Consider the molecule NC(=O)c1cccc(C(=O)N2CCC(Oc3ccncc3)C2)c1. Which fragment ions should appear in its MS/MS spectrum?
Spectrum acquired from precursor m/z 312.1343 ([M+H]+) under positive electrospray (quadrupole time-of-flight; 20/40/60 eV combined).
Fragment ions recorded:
**Tall [above 30% of base peak]** 148.040, 96.045, 312.134
**Medium [5-30%]** 217.098, 92.050, 120.045, 103.019, 75.024
CCS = 165.6
